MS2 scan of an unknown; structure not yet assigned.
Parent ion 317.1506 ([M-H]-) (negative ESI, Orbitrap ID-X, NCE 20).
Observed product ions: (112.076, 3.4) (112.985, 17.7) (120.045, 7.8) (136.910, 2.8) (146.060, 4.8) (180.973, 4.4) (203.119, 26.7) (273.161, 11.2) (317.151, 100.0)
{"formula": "C17H22N2O4", "smiles": "CC(C)C(=O)N1CCCN(C(=O)c2cccc(C(=O)O)c2)CC1"}
